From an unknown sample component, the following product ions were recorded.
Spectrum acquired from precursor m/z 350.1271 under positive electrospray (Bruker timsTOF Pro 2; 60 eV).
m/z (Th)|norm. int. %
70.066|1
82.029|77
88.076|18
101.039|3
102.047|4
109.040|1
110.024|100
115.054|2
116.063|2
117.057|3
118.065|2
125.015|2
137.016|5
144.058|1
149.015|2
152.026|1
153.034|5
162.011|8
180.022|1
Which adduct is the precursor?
[M+H]+
Assigned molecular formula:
C17H20ClN3O3
Compound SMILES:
Cc1cc(C(=O)NCC(c2cccc(Cl)c2)N2CCOCC2)on1
